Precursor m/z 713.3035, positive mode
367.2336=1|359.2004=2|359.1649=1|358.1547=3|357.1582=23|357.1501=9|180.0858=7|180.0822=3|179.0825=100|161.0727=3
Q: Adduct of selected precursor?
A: [2M+H]+
Q: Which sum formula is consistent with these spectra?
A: C18H20N4O4
Q: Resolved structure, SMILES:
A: COc1ccc2c(c1)N(C(=O)c1n[nH]c3c1CC(C)OC3C)CC(=O)N2
Q: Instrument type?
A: Bruker timsTOF Pro 2
Q: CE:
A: 40 eV
Q: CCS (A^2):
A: 268.4
